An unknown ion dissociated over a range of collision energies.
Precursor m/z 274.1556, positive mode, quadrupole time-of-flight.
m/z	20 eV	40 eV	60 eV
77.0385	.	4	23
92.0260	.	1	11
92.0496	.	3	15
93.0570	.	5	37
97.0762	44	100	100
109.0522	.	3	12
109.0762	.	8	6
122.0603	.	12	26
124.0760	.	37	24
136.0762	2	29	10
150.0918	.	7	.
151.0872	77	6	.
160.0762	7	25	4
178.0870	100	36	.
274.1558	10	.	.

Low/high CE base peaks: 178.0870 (C10H12NO2+) / 97.0762 (C5H9N2+).
Question: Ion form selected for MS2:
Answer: [M+H]+
Question: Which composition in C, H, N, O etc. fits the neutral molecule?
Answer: C15H19N3O2
Question: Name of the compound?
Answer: 3-(3,5-dimethyl-1H-pyrazol-1-yl)-N-(4-methoxyphenyl)propanamide
Question: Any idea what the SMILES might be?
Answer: COc1ccc(NC(=O)CCn2nc(C)cc2C)cc1
